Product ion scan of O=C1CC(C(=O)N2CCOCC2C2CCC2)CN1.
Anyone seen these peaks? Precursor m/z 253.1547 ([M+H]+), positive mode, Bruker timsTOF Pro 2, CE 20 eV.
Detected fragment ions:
strong (>30%): 126.0557 [C6H8NO2+] 253.1559 [C13H21N2O3+] 224.1285 [C12H18NO3+] 155.0821 [C7H11N2O2+] 144.0659 [C6H10NO3+]
medium (5-30%): 142.1232 [C8H16NO+] 173.0926 [C7H13N2O3+] 196.1334 [C11H18NO2+] 81.0702 [C6H9+] 84.0449 [C4H6NO+] 185.0925 [C8H13N2O3+] 156.0653 [C7H10NO3+]
weak (<5%): 170.0816 [C8H12NO3+] 112.0396 [C5H6NO2+] 98.0607 [C5H8NO+] 138.0551 [C7H8NO2+]
